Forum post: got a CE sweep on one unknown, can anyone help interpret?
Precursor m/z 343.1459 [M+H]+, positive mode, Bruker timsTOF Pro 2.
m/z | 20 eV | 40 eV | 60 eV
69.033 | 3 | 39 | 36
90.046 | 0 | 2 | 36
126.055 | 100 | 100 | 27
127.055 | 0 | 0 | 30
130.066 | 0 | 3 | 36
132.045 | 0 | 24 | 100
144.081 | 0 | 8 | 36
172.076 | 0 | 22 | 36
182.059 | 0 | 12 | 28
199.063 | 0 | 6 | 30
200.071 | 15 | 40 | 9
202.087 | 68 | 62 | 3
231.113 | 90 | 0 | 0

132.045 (C8H6NO+) becomes the base peak at high energy, while 126.055 (C6H8NO2+) holds that role at low energy.
{"formula": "C19H19FN2O3", "smiles": "c1ccc(F)cc1OCc1cccc(NC(=O)C2(C(=O)NC)CC2)c1", "name": "N1-{3-[(3-fluorophenoxy)methyl]phenyl}-N'1-methylcyclopropane-1,1-dicarboxamide"}
